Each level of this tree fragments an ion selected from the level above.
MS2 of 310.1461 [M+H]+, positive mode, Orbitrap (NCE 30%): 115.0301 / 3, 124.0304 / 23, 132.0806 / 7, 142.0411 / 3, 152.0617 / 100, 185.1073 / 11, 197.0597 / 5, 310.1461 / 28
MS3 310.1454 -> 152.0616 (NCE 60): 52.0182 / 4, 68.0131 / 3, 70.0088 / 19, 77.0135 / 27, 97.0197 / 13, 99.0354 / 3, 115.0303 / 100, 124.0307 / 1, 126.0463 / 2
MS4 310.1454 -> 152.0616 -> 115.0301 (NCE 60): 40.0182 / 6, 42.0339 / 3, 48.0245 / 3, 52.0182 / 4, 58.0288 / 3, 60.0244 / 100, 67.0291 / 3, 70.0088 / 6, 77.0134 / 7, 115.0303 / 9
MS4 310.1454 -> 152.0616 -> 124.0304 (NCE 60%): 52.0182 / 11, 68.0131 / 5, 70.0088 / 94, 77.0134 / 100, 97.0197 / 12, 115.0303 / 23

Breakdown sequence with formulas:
C17H17FN5+ -(C10H10N2)-> C7H7FN3+ -(C2H4)-> C5H3FN3+
1. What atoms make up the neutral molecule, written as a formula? C17H16FN5
2. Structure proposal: Fc1cnc(N2CC(n3c(C4CC4)nc4ccccc43)C2)nc1
